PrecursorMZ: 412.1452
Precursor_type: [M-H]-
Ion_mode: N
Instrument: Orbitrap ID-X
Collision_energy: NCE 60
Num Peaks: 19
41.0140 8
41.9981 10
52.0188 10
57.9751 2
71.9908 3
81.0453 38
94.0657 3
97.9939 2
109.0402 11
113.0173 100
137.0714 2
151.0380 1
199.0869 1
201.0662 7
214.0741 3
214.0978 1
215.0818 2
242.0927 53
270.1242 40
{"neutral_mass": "413.1522", "candidate_formulas": "C18H17F2N9O (+0.2 ppm), C14H22F3N5O6 (+0.6 ppm), C20H23N5O3S (+0.8 ppm), C16H28FNO8S (+1.2 ppm), C15H18F3N9O2 (-2.6 ppm); 72 CHNOPSFCl formulas within 5 ppm", "formula": "C20H23N5O3S", "fragments": "270.1242 C15H16N3O2-, 242.0927 C13H12N3O2-, 113.0173 C4H5N2S-, 109.0402 C5H5N2O-, 81.0453 C4H5N2-", "rdbe": "12", "smiles": "Cc1csc(NC(=O)CN2CCC3(CC2)NC(=O)N(Cc2ccccc2)C3=O)n1"}
